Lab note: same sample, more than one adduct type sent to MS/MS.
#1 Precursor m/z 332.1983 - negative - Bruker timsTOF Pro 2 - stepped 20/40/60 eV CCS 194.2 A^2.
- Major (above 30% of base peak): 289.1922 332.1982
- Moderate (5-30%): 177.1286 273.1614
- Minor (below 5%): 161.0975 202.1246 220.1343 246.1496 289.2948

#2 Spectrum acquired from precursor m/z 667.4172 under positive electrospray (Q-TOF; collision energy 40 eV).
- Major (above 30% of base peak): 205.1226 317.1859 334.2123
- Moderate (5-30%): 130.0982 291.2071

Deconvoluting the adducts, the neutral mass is 333.2056 from 332.1983 as [M-H]-; 333.2050 from 667.4172 as [2M+H]+.
Question: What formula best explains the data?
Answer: C18H27N3O3
Question: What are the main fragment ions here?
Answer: from the [2M+H]+ precursor, 334.2123 C18H28N3O3+, 317.1859 C18H25N2O3+, 291.2071 C17H27N2O2+, 205.1226 C13H17O2+, 130.0982 C5H12N3O+
Question: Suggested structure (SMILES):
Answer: O=C(NC1CCN(C(N)=O)C1)c1cc(C(C)C)cc(C(C)C)c1O
Question: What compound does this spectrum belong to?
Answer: 3-[2-hydroxy-3,5-bis(propan-2-yl)benzamido]pyrrolidine-1-carboxamide
